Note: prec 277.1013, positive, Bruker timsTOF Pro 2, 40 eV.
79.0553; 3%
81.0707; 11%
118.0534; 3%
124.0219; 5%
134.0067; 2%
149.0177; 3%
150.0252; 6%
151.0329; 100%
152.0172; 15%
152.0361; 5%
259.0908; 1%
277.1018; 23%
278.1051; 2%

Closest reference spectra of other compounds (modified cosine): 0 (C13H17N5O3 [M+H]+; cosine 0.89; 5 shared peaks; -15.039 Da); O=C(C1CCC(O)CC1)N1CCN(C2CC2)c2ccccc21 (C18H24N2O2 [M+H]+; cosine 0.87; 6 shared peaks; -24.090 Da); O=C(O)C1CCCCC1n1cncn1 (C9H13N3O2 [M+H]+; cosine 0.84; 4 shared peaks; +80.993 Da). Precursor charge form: [M+H]+. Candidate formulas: C11H17FN2O3S (-1.3 ppm), C14H16N2O2S (+2.8 ppm), C11H14F6O (-3.1 ppm), C8H18F2N2O4S (-5.5 ppm), C9H17ClN6S (+5.9 ppm); 36 CHNOPSFCl formulas within 10 ppm. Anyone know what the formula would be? C14H16N2O2S. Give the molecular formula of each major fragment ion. 151.0329 C7H7N2S+, 150.0252 C7H6N2S+, 81.0707 C6H9+. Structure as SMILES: O=C(Nc1ccc2ncsc2c1)C1CCC(O)CC1.
